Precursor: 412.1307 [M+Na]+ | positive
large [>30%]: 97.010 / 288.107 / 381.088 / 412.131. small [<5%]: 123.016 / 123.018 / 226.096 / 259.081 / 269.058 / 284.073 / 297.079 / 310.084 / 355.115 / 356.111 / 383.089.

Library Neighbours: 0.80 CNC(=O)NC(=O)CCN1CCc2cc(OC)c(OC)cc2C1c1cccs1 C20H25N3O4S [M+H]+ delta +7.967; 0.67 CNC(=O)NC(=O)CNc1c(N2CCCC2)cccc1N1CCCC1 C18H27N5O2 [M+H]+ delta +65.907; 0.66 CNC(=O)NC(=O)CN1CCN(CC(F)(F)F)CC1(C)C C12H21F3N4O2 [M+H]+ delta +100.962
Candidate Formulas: C19H23N3O4S (+1.4 ppm), C21H24ClNO4 (+5.4 ppm), C13H21FN7O4P (+9.8 ppm); 112 CHNOPSFCl formulas within 10 ppm
Formula: C19H23N3O4S
Smiles: CNC(=O)NC(=O)CN1CCc2cc(OC)c(OC)cc2C1c1cccs1
Instrument: Bruker timsTOF Pro 2
Collision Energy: 20/40/60 eV combined
Ccs: 204.7
